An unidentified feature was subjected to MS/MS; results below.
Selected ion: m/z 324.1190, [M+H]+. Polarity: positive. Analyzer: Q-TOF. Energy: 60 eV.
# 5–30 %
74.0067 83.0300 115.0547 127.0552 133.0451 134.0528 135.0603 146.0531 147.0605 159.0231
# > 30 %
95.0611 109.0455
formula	C15H18FN3O2S
name	4-{[3-(4-fluorophenyl)pyrrolidin-1-yl]sulfonyl}-1,2-dimethyl-1H-imidazole
smiles	Cc1nc(S(=O)(=O)N2CCC(c3ccc(F)cc3)C2)cn1C
